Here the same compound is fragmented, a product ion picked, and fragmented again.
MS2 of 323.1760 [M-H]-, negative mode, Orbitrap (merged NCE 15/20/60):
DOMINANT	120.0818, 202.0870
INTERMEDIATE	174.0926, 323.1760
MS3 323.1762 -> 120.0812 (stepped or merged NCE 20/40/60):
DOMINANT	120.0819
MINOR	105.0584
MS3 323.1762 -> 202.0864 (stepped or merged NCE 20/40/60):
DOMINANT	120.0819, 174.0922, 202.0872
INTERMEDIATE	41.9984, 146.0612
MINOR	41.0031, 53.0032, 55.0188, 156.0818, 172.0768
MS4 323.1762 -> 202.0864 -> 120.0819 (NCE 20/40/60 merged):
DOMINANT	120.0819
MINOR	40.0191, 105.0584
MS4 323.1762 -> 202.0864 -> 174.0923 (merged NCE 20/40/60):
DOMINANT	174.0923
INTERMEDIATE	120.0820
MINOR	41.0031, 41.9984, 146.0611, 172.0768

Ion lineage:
C20H23N2O2- -(C12H13NO2)-> C8H10N-
C20H23N2O2- -(C8H11N)-> C12H12NO2- -(C4H2O2)-> C8H10N-
C20H23N2O2- -(C8H11N)-> C12H12NO2- -(CO)-> C11H12NO-
Formula: C20H24N2O2
Smiles: Cc1cc(C)cc(NC(=O)CCC(=O)Nc2cc(C)cc(C)c2)c1
